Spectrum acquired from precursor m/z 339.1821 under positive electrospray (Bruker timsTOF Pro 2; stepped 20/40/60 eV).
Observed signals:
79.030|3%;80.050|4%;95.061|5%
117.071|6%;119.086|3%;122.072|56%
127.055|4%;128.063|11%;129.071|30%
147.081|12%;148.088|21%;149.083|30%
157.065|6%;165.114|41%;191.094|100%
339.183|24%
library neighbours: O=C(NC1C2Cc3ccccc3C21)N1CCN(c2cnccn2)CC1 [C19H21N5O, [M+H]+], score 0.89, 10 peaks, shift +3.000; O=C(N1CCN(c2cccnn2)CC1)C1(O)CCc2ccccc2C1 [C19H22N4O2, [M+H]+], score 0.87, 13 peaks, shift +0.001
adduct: [M+H]+
neutral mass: 338.1743
candidate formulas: C16H31FO2S2 (-0.4 ppm), C12H22N10S (-0.4 ppm), C19H22N4O2 (+1.6 ppm), C15H27FO7 (+2.2 ppm), C15H18N10 (+9.6 ppm); 38 CHNOPSFCl formulas within 10 ppm
formula: C19H22N4O2
fragments: 191.094 C9H11N4O+, 165.114 C8H13N4+, 149.083 C7H9N4+, 148.088 C8H10N3+, 147.081 C10H11O+, 129.071 C10H9+, 128.063 C10H8+, 122.072 C6H8N3+
smiles: O=C(N1CCN(c2ncccn2)CC1)C1(O)CCc2ccccc2C1
name: 2-[4-(pyrimidin-2-yl)piperazine-1-carbonyl]-1,2,3,4-tetrahydronaphthalen-2-ol
